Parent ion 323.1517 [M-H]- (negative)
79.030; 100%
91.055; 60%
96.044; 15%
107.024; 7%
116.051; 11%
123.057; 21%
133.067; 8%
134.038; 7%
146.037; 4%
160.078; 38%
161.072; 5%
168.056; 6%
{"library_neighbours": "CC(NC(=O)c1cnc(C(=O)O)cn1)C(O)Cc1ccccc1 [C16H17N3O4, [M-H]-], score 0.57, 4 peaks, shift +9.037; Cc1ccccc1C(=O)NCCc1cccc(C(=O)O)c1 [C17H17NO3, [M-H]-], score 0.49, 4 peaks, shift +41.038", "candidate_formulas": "C18H20N4O2 (+1.1 ppm), C13H23F3N4S (-1.8 ppm), C12H26Cl2N6 (-1.9 ppm), C16H25N2O3P (-4.0 ppm), C17H25ClN2O2 (-4.6 ppm); 34 CHNOPSFCl formulas within 10 ppm", "formula": "C18H20N4O2", "fragments": "160.078 C10H10NO-, 133.067 C9H9O-, 123.057 C6H7N2O-, 116.051 C8H6N-, 107.024 C5H3N2O-, 96.044 C5H6NO-, 91.055 C7H7-, 79.030 C4H3N2-", "smiles": "Cc1ccccc1C(=O)NC1CCN(C(=O)c2cncnc2)CC1", "name": "2-methyl-N-[1-(pyrimidine-5-carbonyl)piperidin-4-yl]benzamide", "instrument": "Bruker timsTOF Pro 2", "collision_energy": "60 eV", "ccs": "183.1"}
